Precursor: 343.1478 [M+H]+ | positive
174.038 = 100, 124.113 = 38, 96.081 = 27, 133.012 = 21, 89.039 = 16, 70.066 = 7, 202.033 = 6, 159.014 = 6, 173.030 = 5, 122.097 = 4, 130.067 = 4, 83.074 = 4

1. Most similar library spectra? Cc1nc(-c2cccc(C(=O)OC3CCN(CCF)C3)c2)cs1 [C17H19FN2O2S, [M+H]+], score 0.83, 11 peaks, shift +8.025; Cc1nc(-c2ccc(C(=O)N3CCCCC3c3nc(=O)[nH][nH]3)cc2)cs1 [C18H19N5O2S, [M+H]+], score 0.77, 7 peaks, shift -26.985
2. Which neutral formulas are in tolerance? C19H22N2O2S (+0.9 ppm), C13H28Cl2N4S (-1.9 ppm), C11H21ClF2N6O2 (+6.6 ppm); 66 CHNOPSFCl formulas within 10 ppm
3. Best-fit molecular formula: C19H22N2O2S
4. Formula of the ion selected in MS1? C19H23N2O2S+
5. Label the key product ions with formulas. 174.038 C10H8NS+, 124.113 C8H14N+, 96.081 C6H10N+, 89.039 C7H5+, 70.066 C4H8N+
6. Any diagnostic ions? 70.066 = pyrrolinium (proline/pyrrolidine immonium)
7. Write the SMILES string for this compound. Cc1nc(-c2cccc(C(=O)OC3CCN4CCCC4C3)c2)cs1
8. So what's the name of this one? octahydroindolizin-7-yl 3-(2-methyl-1,3-thiazol-4-yl)benzoate
9. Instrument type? Bruker timsTOF Pro 2
10. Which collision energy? 60 eV
11. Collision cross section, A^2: 185.7
